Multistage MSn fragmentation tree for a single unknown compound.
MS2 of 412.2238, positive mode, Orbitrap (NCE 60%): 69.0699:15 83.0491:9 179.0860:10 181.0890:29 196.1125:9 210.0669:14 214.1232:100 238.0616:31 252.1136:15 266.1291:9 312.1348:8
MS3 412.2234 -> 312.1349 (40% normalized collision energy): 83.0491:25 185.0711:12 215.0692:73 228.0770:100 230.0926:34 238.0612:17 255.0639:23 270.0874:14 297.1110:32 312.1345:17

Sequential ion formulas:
C23H30N3O4+ -(C6H12O)-> C17H18N3O3+
Adduct	[M+H]+
Formula	C23H29N3O4
Smiles	C=CC(C)(C)C12C=C(OC)C(=O)N3C(C(C)C)C(=O)NC31N(OC)c1ccccc12
